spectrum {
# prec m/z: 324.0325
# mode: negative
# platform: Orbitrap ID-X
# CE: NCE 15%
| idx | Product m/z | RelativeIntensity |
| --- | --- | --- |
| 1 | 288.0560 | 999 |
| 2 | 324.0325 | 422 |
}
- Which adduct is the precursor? [M+Cl]-
- Formulas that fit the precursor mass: C8H16FNO7S (-0.2 ppm), C13H17Cl2NO2 (-1.9 ppm), C8H14ClF2N3O4 (-3.4 ppm), C7H11F4N5OS (+3.6 ppm); 22 CHNOPSFCl formulas within 5 ppm
- What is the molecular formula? C13H17Cl2NO2
- What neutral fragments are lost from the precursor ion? ClH (hydrogen chloride) to 288.0560
- SMILES: CC(C)CC(CO)NC(=O)c1cc(Cl)cc(Cl)c1
